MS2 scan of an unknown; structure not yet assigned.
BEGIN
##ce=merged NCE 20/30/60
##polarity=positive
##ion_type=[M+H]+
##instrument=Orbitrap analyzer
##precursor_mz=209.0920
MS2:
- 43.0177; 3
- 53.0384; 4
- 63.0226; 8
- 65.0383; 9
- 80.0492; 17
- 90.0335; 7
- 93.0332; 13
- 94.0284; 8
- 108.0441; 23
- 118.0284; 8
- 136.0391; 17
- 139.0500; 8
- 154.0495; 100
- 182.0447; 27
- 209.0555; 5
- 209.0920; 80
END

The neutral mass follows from [M+H]+ as 209.0920 - 1.0073 = 208.0847 Da.
Accurate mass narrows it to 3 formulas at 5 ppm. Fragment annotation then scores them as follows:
C10H12N2O3 -0.3 ppm, 89%
C8H14F2N2S +0.7 ppm, 52%
C5H13ClN6O +3.8 ppm, 6%
m/z 108.0441 is explained by C10H12N2O3 as C6H6NO+; no subformula of C8H14F2N2S matches it.
The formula C10H12N2O3 best accounts for the observed fragments, at -0.3 ppm and RDBE 6.
Taking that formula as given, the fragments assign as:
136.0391 C7H6NO2+, loss of C3H7NO
118.0284 C7H4NO+, loss of C3H9NO2
108.0441 C6H6NO+, loss of C4H7NO2
94.0284 C5H4NO+, loss of C5H9NO2
90.0335 C6H4N+, loss of C4H9NO3
80.0492 C5H6N+, loss of C5H7NO3
43.0177 C2H3O+, loss of C8H10N2O2
Best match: Cc1nc(C(=O)N(C)C)ccc1C(=O)O [C10H12N2O3]
